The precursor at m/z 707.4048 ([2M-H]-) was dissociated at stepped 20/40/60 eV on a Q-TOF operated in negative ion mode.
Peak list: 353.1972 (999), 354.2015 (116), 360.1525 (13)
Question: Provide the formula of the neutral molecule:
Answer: C20H26N4O2
Question: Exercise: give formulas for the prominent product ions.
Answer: 353.1972 C20H25N4O2-
